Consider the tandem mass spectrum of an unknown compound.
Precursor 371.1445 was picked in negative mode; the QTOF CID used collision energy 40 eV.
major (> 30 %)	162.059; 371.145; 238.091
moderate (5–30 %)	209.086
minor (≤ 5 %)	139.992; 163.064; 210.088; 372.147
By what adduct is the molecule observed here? [M-H]-. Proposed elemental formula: C20H24N2O3S. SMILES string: Cc1ccccc1NC(=O)c1cccc(S(=O)(=O)N2CCCCCC2)c1. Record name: 3-(azepane-1-sulfonyl)-N-(2-methylphenyl)benzamide.
